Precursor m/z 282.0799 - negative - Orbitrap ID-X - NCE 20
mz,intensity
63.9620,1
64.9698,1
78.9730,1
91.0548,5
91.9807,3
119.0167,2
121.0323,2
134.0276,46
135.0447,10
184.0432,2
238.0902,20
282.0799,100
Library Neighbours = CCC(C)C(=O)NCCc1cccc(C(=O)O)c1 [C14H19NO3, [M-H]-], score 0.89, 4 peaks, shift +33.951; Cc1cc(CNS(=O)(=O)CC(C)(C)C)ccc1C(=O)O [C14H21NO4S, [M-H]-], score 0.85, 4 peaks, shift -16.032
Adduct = [M-H]-
Candidate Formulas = C6H12ClF2N9 (-0.2 ppm), C7H18N5O3PS (+1.3 ppm), C13H17NO4S (-2.3 ppm), C11H11F2N5O2 (-3.2 ppm); 12 CHNOPSFCl formulas within 5 ppm
Formula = C13H17NO4S
Smiles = O=C(O)c1cccc(CCNS(=O)(=O)CC2CC2)c1
